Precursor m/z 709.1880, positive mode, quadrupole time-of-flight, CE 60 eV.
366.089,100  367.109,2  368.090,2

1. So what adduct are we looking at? [2M+Na]+
2. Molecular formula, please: C17H17N3O3S
